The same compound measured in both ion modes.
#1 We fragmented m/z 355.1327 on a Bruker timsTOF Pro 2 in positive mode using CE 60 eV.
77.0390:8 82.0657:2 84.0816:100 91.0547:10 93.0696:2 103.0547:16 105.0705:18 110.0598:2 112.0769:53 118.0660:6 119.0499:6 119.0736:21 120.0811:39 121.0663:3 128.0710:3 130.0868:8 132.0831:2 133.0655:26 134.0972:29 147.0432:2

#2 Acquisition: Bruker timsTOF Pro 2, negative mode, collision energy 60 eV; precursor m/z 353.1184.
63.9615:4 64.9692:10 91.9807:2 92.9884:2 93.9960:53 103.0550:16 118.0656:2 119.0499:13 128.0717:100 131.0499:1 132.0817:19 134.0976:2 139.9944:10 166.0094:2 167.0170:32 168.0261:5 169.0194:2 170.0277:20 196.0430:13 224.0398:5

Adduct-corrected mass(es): 354.1254 from 355.1327 as [M+H]+; 354.1257 from 353.1184 as [M-H]-.
{"formula": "C16H22N2O5S", "fragments": "from the [M+H]+ precursor, 134.0972 C9H12N+, 133.0655 C9H9O+, 120.0811 C8H10N+, 112.0769 C6H10NO+, 84.0816 C5H10N+", "smiles": "CNS(=O)(=O)c1ccc(CCC(=O)N2CCCC(C(=O)O)C2)cc1"}
